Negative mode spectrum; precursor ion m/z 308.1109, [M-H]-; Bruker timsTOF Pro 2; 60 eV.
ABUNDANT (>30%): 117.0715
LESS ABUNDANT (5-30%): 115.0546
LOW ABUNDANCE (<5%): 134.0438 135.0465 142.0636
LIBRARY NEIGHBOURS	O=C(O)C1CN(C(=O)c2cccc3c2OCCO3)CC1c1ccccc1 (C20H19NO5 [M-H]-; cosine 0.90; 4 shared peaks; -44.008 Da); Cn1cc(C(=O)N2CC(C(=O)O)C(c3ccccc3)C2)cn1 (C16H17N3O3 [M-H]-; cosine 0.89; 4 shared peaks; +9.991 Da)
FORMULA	C16H17F2NO3
SMILES	O=C(O)C1CN(C(=O)C2(C(F)F)CC2)CC1c1ccccc1
